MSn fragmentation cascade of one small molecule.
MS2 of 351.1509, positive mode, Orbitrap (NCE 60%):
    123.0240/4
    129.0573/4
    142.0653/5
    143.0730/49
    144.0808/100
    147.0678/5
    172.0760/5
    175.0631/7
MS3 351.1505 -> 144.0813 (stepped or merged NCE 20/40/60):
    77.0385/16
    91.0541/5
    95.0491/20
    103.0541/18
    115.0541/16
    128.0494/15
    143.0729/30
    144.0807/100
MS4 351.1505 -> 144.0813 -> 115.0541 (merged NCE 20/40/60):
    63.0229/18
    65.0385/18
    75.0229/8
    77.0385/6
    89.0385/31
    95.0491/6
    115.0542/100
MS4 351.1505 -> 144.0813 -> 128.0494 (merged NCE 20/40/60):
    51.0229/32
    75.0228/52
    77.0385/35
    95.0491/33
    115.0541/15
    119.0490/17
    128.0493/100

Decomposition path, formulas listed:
C21H20FN2O2+ -(C11H10FNO2)-> C10H10N+ -(CH3N)-> C9H7+
C21H20FN2O2+ -(C11H10FNO2)-> C10H10N+ -(CH4)-> C9H6N+
ADDUCT: [M+H]+
FORMULA: C21H19FN2O2
SMILES: Cc1cc(C(=O)N2CCC(O)(c3ccc(F)cc3)C2)c2ccccc2n1
